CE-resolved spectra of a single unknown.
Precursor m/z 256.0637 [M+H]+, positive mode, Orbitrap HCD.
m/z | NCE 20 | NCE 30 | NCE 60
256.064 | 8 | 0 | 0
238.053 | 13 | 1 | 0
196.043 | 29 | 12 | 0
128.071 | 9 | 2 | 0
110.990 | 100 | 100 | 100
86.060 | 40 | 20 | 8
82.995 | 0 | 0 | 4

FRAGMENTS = 238.053 C11H12NO3S+; 196.043 C9H10NO2S+; 110.990 C5H3OS+; 86.060 C4H8NO+
FORMULA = C11H13NO4S
SMILES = C1(CC(=O)O)COCCN1C(=O)c1ccsc1
